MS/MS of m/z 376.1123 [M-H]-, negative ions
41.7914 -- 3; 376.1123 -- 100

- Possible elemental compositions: C20H21ClFNO3 (+0.5 ppm), C21H19N3O2S (-0.6 ppm), C9H22F2N7O3PS (-3.9 ppm), C22H20NO3P (+4.0 ppm), C18H17F6NO (-4.9 ppm); 59 CHNOPSFCl formulas within 5 ppm
- Formula: C21H19N3O2S
- MS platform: Orbitrap ID-X
- Which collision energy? 20% (normalized)
